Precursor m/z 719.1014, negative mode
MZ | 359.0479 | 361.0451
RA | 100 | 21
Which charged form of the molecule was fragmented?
[2M-H]-
Neutral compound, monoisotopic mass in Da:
360.0547
Composition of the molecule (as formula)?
C14H17ClN2O5S
Instrument:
Bruker timsTOF Pro 2
CE:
20 eV
CCS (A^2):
247.1
